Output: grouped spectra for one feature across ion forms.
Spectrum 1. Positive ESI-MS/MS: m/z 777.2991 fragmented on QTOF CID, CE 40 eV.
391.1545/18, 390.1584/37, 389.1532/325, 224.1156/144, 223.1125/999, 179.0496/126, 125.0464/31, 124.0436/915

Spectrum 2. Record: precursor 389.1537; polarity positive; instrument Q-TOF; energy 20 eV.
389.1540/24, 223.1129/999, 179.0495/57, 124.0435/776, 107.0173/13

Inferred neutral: 388.1459 from 777.2991 as [2M+H]+, 388.1464 from 389.1537 as [M+H]+
Formula: C20H24N2O4S
Fragments: from the [2M+H]+ precursor, 389.1532 C20H25N2O4S+, 223.1125 C16H15O+, 179.0496 C13H7O+, 124.0436 C3H10NO2S+
Name: 3-(2-methanesulfonylethyl)-1-{[4-(2-methyl-2,3-dihydro-1-benzofuran-5-yl)phenyl]methyl}urea
Smiles: CC1Cc2cc(-c3ccc(CNC(=O)NCCS(C)(=O)=O)cc3)ccc2O1
